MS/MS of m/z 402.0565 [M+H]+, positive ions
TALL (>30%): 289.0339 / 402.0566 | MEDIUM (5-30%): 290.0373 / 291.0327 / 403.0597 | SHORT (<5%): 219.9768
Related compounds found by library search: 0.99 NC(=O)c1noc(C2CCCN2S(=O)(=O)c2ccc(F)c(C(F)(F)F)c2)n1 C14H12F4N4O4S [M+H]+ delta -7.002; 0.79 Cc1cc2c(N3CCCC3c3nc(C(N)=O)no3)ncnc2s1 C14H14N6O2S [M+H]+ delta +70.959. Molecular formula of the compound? C17H16BrN5O2. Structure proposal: NC(=O)c1noc(C2CCCN2Cc2cc(Br)cc3cccnc23)n1. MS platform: Bruker timsTOF Pro 2. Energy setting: 20 eV. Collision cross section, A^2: 179.4.
